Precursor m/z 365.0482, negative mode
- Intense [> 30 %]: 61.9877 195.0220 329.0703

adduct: [M+Cl]-
neutral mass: 330.0787
formula: C15H14N4O3S
precursor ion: C15H14ClN4O3S-
smiles: Cn1c(=O)c2cc(C(=O)NCc3cccnc3)sc2n(C)c1=O
name: 1,3-dimethyl-2,4-dioxo-N-(pyridin-3-ylmethyl)-1,2,3,4-tetrahydrothieno[2,3-d]pyrimidine-6-carboxamide
instrument: Orbitrap ID-X
collision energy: NCE 20%
